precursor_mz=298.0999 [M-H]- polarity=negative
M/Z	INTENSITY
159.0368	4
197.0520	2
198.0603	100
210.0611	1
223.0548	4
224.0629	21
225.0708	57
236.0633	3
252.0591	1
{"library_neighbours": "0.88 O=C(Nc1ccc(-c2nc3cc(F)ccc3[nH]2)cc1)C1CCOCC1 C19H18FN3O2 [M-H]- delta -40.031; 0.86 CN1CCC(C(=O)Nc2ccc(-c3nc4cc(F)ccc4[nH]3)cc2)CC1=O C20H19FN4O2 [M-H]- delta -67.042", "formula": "C16H14FN3O2", "fragments": "224.0629 C13H7FN3-", "rdbe": "11", "groups": "amide, methoxy, benzene ring, imidazole, aryl fluoride", "smiles": "COCC(=O)Nc1ccc(-c2nc3cc(F)ccc3[nH]2)cc1", "instrument": "Bruker timsTOF Pro 2", "collision_energy": "60 eV", "ccs": "174.4"}
